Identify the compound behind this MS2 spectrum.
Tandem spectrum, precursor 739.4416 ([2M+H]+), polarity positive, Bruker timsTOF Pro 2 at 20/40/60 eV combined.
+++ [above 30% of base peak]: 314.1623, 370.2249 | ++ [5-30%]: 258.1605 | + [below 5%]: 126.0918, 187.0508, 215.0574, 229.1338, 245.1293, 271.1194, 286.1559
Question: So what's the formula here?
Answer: C20H27N5O2
Question: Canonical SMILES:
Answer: C1(C)CCCCN1C(=O)c1ccc(NC(=O)c2cn(C(C)(C)C)nn2)cc1
